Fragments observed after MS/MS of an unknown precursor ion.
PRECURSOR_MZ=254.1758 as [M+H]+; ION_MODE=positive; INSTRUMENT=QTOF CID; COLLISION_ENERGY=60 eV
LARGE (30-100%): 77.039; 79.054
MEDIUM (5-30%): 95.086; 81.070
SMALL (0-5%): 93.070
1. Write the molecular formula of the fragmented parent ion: C14H24NO3+
2. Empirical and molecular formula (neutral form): C14H23NO3
3. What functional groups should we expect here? amide, alcohol
4. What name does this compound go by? 2-[(1S,2R)-2-hydroxycyclohexyl]-N-{7-oxabicyclo[2.2.1]heptan-2-yl}acetamide
5. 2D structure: O1C2CCC1C(NC(=O)CC1CCCCC1O)C2
